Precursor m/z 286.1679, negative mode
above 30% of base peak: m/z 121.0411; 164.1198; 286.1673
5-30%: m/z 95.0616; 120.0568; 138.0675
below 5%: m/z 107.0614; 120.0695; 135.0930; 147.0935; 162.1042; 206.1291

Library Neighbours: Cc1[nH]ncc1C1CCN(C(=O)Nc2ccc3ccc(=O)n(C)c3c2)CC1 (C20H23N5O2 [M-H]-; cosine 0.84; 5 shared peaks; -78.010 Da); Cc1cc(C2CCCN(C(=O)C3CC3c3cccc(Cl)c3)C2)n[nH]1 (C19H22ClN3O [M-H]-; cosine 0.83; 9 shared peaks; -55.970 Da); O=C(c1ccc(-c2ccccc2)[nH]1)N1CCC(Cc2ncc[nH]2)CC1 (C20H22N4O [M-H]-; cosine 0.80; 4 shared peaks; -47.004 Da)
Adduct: [M-H]-
Candidate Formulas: C15H21N5O (+2.0 ppm), C15H29NS2 (+3.6 ppm), C14H25NO5 (+6.6 ppm), C12H25N5OS (-9.8 ppm); 10 CHNOPSFCl formulas within 10 ppm
Formula: C15H21N5O
Precursor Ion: C15H20N5O-
Fragments: 164.1198 C9H14N3-, 162.1042 C9H12N3-, 138.0675 C6H8N3O-, 135.0930 C8H11N2-, 121.0411 C6H5N2O-, 120.0568 C6H6N3-, 95.0616 C5H7N2-
Groups: amide, piperidine, imidazole, pyrazole
Smiles: Cc1cc(C2CCCN(C(=O)CCc3c[nH]cn3)C2)[nH]n1
Instrument: Bruker timsTOF Pro 2
Collision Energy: stepped 20/40/60 eV
Ccs: 167.3
